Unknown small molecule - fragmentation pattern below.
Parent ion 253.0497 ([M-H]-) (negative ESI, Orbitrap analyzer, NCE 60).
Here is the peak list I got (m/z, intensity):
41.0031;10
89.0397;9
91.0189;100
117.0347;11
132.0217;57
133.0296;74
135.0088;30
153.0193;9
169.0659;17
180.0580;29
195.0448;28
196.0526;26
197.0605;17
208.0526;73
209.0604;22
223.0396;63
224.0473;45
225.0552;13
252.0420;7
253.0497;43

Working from [M-H]-: M = 253.0497 + 1.0073 = 254.0570 Da.
How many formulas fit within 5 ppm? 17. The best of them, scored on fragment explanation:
C10H11ClN4O2 -0.3 ppm, 91%
C9H11N4O3P +0.4 ppm, 91%
C15H10O4 -3.7 ppm, 100%
C6H12FN4O4P -4.1 ppm, 100%
C7H12ClFN4O3 -4.8 ppm, 78%
Candidate C15H10O4 preferred (-3.7 ppm, RDBE 11); candidates such as C6H12FN4O4P achieve the same coverage only with more heteroatom kinds.
Fragment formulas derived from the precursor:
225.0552 C14H9O3-, loss of carbon monoxide (CO)
209.0604 C14H9O2-, loss of CO2
208.0526 C14H8O2-, loss of CHO2
133.0296 C8H5O2-, loss of C7H4O2
132.0217 C8H4O2-, loss of C7H5O2
117.0347 C8H5O-, loss of C7H4O3
91.0189 C6H3O-, loss of C9H6O3
Structural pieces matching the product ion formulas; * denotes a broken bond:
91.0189 *c1ccc(O)cc1
NP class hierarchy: Shikimates and Phenylpropanoids > Isoflavonoids
Best-documented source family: Fabaceae
Pretty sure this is daidzein, C15H10O4, SMILES O=c1c(-c2ccc(O)cc2)coc2cc(O)ccc12.
